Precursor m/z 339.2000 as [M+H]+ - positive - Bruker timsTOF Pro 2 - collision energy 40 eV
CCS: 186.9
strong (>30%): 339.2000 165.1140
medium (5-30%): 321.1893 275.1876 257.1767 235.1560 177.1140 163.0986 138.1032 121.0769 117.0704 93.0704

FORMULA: C17H24F2N4O
SMILES: OCC1(CNc2cc(N3CCCC3)ncn2)CC2(CC(F)(F)C2)C1
